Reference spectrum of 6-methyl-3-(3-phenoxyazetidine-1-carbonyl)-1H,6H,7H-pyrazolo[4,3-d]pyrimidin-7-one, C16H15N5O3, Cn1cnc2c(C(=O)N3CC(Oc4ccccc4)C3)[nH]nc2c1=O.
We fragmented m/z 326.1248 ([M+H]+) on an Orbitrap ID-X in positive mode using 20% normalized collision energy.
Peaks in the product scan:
105.0699:80 107.0492:33 131.0494:23 133.0649:459 150.0916:121 190.0726:123 194.0676:217 195.0516:999 206.0678:40 220.0834:34 227.1183:29 255.1134:84 326.1255:947
